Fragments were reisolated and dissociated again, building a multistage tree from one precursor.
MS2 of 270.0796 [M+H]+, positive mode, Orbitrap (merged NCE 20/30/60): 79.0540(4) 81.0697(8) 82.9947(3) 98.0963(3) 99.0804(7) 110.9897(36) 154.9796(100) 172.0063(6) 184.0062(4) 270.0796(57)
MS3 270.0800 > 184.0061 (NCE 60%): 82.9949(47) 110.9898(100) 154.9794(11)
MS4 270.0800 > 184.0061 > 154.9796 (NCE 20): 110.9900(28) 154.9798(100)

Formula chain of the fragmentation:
C12H16NO4S+ -(C5H10O)-> C7H6NO3S+ -(CH3N)-> C6H3O3S+
- State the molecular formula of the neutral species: C12H15NO4S
- SMILES: O=C(O)c1ccc(C(=O)NCC2CCCOC2)s1
